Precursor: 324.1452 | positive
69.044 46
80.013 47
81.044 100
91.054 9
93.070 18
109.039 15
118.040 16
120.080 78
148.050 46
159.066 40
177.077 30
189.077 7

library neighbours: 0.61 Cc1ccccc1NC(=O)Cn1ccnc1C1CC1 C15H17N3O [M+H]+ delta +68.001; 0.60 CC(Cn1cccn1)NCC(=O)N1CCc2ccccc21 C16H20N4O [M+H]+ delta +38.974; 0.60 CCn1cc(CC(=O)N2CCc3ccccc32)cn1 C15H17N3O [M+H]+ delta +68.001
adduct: [M+H]+
neutral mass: 323.1382
candidate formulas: C9H18F5N5O2 (-0.4 ppm), C17H17N5O2 (-0.9 ppm), C14H21ClF3N3 (+1.0 ppm), C12H20F3N5S (-3.8 ppm), C14H18FN5O3 (-4.5 ppm); 17 CHNOPSFCl formulas within 5 ppm
formula: C17H17N5O2
rdbe: 12
smiles: O=C(COc1cc(-n2cccn2)nc(C)n1)Nc1cccc(C)c1
instrument: Orbitrap ID-X
collision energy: NCE 60%
